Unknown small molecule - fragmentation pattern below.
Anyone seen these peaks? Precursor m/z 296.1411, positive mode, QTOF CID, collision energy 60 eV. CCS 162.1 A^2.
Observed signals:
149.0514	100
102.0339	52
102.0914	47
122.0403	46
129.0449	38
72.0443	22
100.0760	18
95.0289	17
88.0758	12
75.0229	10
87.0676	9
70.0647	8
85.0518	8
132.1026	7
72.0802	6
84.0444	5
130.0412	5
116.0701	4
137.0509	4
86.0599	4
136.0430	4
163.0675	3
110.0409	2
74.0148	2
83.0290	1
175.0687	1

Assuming [M+H]+, subtracting the adduct gives 296.1411 - 1.0073 = 295.1338 Da for the neutral.
Formula: C14H18FN3O3, +2.0 ppm, RDBE 7 (one of 22 candidates at 10 ppm).
Sub-formulas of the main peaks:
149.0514 C8H6FN2+, loss of C6H13NO3
129.0449 C8H5N2+, loss of C6H14FNO3
102.0914 C5H12NO+, loss of C9H7FN2O2
102.0339 C7H4N+, loss of C7H15FN2O3
100.0760 C5H10NO+, loss of C9H9FN2O2
88.0758 C4H10NO+, loss of C10H9FN2O2
72.0443 C3H6NO+, loss of C11H13FN2O2
These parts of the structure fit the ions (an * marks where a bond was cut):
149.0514 *Cc1nc2c(F)cccc2[nH]1
129.0449 *Cc1nc2c(*)cccc2[nH]1
102.0914 *CN(C*)CCOC
100.0760 *CN(C*)CCOC
The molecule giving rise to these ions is COCCN(CC(=O)OC)Cc1nc2c(F)cccc2[nH]1 (C14H18FN3O3).
